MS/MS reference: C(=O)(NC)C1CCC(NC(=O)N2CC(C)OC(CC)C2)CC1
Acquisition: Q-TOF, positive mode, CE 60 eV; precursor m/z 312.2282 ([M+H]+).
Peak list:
strong (>30%): 139.1238 [C8H15N2+] 81.0698 [C6H9+] 83.0858 [C6H11+] 84.0448 [C4H6NO+] 112.1120 [C7H14N+] 70.0650 [C4H8N+] 140.1073 [C8H14NO+] 85.0756 [C4H9N2+]
medium (5-30%): 79.0541 [C6H7+] 130.1237 [C7H16NO+] 122.0971 [C8H12N+] 86.0596 [C4H8NO+]
